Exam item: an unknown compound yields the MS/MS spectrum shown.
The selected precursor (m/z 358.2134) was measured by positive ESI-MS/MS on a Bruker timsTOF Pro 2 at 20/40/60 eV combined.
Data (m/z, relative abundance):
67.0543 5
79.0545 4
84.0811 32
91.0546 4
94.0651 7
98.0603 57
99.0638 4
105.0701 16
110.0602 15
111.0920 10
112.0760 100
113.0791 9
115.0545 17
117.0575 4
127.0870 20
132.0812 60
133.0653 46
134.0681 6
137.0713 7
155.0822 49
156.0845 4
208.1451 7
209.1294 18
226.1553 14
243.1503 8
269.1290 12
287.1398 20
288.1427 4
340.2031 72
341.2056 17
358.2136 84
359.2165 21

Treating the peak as [M+H]+ leaves a neutral of 358.2134 - 1.0073 = 357.2061 Da.
Within 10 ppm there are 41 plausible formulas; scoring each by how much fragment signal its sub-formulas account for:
C13H27N9OS +0.5 ppm, 76%
C20H27N3O3 +2.5 ppm, 91%
C14H28N7O2P +5.4 ppm, 77%
C13H24FN9O2 +6.8 ppm, 77%
C17H31N3O3S -7.0 ppm, 72%
Formula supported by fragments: C20H27N3O3, +2.5 ppm, RDBE 9.
The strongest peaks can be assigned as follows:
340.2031 C20H26N3O2+, loss of water (H2O)
155.0822 C7H11N2O2+, loss of C13H17NO
132.0812 C9H10N+, loss of C11H18N2O3
112.0760 C6H10NO+, loss of C14H18N2O2
98.0603 C5H8NO+, loss of C15H20N2O2
This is N-(2-hydroxy-2,3-dihydro-1H-inden-1-yl)-1-(pyrrolidine-1-carbonyl)piperidine-4-carboxamide (C20H27N3O3): O=C(NC1c2ccccc2CC1O)C1CCN(C(=O)N2CCCC2)CC1
